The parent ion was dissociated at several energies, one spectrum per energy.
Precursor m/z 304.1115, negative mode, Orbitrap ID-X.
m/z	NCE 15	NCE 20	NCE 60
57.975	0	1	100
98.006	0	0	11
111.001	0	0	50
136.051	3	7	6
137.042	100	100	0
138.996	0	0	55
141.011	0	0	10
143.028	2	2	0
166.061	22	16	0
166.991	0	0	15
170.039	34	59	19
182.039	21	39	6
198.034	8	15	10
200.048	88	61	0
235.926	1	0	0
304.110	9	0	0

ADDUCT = [M-H]-
FRAGMENTS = 200.048 C7H10N3O2S-; 198.034 C7H8N3O2S-; 182.039 C7H8N3OS-; 170.039 C6H8N3OS-; 166.991 C6H3N2O2S-; 166.061 C7H8N3O2-; 138.996 C5H3N2OS-; 137.042 C8H9S-
FORMULA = C15H19N3O2S
SMILES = CNC(=O)Cn1c(CO)cnc1SCc1ccccc1C
